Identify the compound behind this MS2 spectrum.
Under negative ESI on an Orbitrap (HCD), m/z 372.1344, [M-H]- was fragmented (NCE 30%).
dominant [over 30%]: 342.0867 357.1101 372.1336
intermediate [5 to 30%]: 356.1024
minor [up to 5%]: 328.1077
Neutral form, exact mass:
373.1426
Best-matching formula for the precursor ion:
C22H18N3O3-
Suggest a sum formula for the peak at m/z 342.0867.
C20H12N3O3-
Molecular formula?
C22H19N3O3
Class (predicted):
Diphenylethers
Top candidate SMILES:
COc1cc2ncnc(Nc3ccc(Oc4ccccc4)cc3)c2cc1OC
